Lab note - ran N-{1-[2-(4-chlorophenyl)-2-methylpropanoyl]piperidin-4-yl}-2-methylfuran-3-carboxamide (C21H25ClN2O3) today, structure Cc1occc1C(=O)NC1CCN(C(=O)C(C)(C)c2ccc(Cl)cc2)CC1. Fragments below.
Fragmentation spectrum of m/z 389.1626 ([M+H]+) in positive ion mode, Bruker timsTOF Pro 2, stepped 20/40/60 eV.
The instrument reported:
389.1632:37[C21H26ClN2O3+] 209.1293:27[C11H17N2O2+] 153.0475:100[C9H10Cl+] 125.0161:56[C7H6Cl+] 109.0292:24[C6H5O2+] 84.0812:4[C5H10N+]
